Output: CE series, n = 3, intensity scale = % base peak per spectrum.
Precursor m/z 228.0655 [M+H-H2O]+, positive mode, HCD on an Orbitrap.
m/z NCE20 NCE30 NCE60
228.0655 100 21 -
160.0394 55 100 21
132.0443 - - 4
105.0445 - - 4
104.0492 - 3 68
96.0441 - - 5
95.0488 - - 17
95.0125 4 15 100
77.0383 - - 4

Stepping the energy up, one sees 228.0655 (C13H10NO3+) lose its lead to 95.0125 (C5H3O2+).
1. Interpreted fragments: 160.0394 C9H6NO2+; 104.0492 C7H6N+; 95.0488 C6H7O+; 95.0125 C5H3O2+
2. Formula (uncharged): C13H11NO4
3. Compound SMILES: Cc1cccc(C(=O)O)c1NC(=O)c1ccco1
4. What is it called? 2-(furan-2-amido)-3-methylbenzoic acid
